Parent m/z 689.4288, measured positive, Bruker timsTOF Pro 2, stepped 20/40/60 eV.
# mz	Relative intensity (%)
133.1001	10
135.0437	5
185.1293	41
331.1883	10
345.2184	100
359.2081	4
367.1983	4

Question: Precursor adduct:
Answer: [2M+H]+
Question: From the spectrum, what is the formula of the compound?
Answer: C20H28N2O3
Question: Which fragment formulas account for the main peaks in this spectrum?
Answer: 345.2184 C20H29N2O3+, 185.1293 C9H17N2O2+, 135.0437 C8H7O2+, 133.1001 C10H13+
Question: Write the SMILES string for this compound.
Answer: CC(=O)N1CCOC2CCN(C(=O)Cc3c(C)cc(C)cc3C)CC21
Question: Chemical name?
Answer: 1-{4-acetyl-octahydro-2H-pyrido[4,3-b][1,4]oxazin-6-yl}-2-(2,4,6-trimethylphenyl)ethan-1-one
